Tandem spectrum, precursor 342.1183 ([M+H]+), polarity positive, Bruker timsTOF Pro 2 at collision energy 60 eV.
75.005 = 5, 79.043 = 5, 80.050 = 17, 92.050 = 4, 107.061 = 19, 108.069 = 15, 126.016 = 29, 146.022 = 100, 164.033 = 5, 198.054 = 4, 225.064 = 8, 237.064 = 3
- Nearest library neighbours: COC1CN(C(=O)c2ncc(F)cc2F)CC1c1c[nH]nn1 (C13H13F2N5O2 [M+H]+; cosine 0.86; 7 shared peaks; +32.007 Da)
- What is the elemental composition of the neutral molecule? C14H14F3N5O2
- Key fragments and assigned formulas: 146.022 C6H3F3N+, 126.016 C6H2F2N+, 107.061 C6H7N2+
- Notes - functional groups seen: amide, methoxy, pyridine, pyrrolidine, trifluoromethyl
- Inferred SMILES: COC1CN(C(=O)c2ccc(C(F)(F)F)cn2)CC1c1c[nH]nn1
